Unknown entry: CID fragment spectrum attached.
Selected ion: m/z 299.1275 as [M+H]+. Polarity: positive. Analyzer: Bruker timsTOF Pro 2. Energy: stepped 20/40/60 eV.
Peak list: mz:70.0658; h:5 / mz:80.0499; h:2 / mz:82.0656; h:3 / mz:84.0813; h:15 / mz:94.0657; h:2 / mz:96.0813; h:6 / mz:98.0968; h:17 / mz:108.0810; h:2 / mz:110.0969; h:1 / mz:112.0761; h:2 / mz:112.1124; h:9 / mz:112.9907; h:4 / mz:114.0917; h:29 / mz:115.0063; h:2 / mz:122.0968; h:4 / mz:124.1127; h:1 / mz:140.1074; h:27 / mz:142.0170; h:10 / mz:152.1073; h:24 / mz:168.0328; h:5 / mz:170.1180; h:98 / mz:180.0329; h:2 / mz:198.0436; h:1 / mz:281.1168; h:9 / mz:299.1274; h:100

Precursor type [M+H]+; M(neutral) = 299.1275 - 1.0073 = 298.1202 Da.
Formula: C13H19ClN4O2, +1.9 ppm, RDBE 6 (one of 36 candidates at 10 ppm).
The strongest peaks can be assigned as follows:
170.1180 C9H16NO2+, loss of C4H4ClN3
152.1073 C9H14NO+, loss of C4H6ClN3O
142.0170 C5H5ClN3+, loss of C8H15NO2
140.1074 C8H14NO+, loss of C5H6ClN3O
114.0917 C6H12NO+, loss of C7H8ClN3O
98.0968 C6H12N+, loss of C7H8ClN3O2
84.0813 C5H10N+, loss of C8H10ClN3O2
Product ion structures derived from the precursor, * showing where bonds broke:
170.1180 *CC1(CO)COCC2CCCN21
152.1073 *CC1(C*)COCC2CCCN21
142.0170 *CNc1ncc(Cl)cn1
114.0917 *COCC1CCCN1*
Record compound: [(4R,8aS)-4-{[(5-chloropyrimidin-2-yl)amino]methyl}-hexahydro-1H-pyrrolo[2,1-c][1,4]oxazin-4-yl]methanol [C13H19ClN4O2] C1CCC2COCC(CO)(CNc3ncc(Cl)cn3)N12
